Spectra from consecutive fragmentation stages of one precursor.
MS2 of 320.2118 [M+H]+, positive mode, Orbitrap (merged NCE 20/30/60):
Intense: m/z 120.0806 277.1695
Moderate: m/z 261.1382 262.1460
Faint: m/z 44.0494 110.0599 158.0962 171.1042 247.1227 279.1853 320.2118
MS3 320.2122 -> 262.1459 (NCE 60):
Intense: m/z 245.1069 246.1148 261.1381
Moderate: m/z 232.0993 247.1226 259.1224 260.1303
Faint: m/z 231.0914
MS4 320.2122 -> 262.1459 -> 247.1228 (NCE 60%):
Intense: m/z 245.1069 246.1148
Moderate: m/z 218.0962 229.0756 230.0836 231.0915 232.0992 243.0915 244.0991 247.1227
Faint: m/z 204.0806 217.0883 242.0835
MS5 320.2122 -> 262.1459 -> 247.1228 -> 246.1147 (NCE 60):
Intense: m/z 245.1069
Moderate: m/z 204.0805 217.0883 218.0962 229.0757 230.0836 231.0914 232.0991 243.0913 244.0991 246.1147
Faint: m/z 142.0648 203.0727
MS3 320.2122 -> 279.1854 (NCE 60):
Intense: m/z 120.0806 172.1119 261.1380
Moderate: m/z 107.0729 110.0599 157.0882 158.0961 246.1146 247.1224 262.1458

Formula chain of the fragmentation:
C21H26N3+ -(C3H8N)-> C18H18N2+ -(CH3)-> C17H15N2+ -(H)-> C17H14N2+
C21H26N3+ -(C2H3N)-> C19H23N2+
Give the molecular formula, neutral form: C21H25N3. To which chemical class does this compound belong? Indoles and derivatives / N-alkylindoles. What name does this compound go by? Dimebolin. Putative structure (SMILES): Cc1ccc2c(c1)c1c(n2CCc2ccc(C)nc2)CCN(C)C1.
